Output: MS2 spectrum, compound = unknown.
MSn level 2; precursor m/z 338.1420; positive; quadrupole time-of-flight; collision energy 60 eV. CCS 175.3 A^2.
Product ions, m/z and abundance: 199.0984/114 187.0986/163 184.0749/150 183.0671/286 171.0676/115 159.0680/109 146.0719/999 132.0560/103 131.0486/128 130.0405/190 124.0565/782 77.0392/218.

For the [M+H]+ case the neutral comes to 338.1420 - 1.0073 = 337.1347 Da.
How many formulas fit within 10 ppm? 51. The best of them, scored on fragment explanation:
C17H23NO4S -0.2 ppm, 100%
C15H17F2N5O2 -0.9 ppm, 100%
C18H16FN5O +2.5 ppm, 100%
C17H20FNO5 +6.4 ppm, 100%
Candidates C18H16FN5O and C17H23NO4S explain the spectrum equally; C18H16FN5O is correct (+2.5 ppm, RDBE 13).
Top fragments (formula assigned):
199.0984 C11H11N4+, loss of C7H6FNO
132.0560 C7H6N3+, loss of C11H11FN2O
131.0486 C9H7O+, loss of C9H10FN5
130.0405 C7H4N3+, loss of C11H13FN2O
124.0565 C7H7FN+, loss of C11H10N4O
Explained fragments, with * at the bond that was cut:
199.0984 *CCC(*)N(C)c1ccc2nccnc2n1
132.0560 *c1ccc2nccnc2n1
130.0405 *c1ccc2nccnc2n1
124.0565 *CN(*)c1ccccc1F
Result: 1-(2-fluorophenyl)-3-[methyl({pyrido[2,3-b]pyrazin-6-yl})amino]pyrrolidin-2-one | C18H16FN5O | CN(c1ccc2nccnc2n1)C1CCN(c2ccccc2F)C1=O
Be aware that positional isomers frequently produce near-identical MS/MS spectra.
